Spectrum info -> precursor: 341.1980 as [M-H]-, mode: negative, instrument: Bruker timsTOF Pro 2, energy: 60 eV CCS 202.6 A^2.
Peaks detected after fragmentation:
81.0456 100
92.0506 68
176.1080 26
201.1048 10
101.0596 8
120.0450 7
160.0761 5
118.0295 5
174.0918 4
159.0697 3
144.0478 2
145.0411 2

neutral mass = 342.2056
fragments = 176.1080 C11H14NO-; 92.0506 C6H6N-; 81.0456 C4H5N2-
formula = C19H26N4O2
smiles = C(C)(C)(C)C(=O)Nc1ccccc1C(=O)NCCCn1ccnc1C
